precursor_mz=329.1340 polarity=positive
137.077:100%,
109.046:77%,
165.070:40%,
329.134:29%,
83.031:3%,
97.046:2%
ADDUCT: [M+H]+
NEUTRAL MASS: 328.1257
FORMULA: C15H21FN2O3S
FRAGMENTS: 137.077 C9H10F+, 109.046 C7H6F+
SMILES: CC(C)(C(=O)N1CCC(NS(C)(=O)=O)C1)c1cccc(F)c1
INSTRUMENT: Bruker timsTOF Pro 2
COLLISION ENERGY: stepped 20/40/60 eV
CCS: 171.3
